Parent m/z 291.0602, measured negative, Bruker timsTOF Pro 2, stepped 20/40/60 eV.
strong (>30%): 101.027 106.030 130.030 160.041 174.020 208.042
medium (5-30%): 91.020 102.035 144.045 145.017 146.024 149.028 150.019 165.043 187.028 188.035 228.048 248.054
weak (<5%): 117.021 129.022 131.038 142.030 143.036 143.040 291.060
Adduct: [M-H]-. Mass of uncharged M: 292.0671. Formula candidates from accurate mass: C11H11F3N2O4 (+1.3 ppm), C16H17ClOS (-4.8 ppm), C14H10F2N2O3 (+5.2 ppm), C9H19ClF2N2S2 (+9.8 ppm); 55 CHNOPSFCl formulas within 10 ppm. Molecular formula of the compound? C11H11F3N2O4. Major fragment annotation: 208.042 C10H7FNO3-; 174.020 C9H4NO3-; 160.041 C9H6NO2-; 130.030 C8H4NO-; 101.027 C7H3N-. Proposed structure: COC(=O)c1ccc(NC(N)=O)c(OCC(F)(F)F)c1. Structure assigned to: methyl 4-(carbamoylamino)-3-(2,2,2-trifluoroethoxy)benzoate.
